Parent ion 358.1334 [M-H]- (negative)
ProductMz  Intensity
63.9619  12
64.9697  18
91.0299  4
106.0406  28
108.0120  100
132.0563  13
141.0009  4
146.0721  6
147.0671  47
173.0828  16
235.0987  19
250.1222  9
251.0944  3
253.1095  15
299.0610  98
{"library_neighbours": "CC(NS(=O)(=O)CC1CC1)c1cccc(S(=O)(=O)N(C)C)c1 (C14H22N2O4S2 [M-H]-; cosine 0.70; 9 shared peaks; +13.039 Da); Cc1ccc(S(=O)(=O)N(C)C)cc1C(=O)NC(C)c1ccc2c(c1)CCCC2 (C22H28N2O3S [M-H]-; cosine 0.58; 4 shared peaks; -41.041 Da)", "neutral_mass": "359.1416", "formula": "C17H21N5O2S", "smiles": "Cc1cc2c(NC(C)c3cccc(S(=O)(=O)N(C)C)c3)nccn2n1", "instrument": "Orbitrap ID-X", "collision_energy": "NCE 45"}
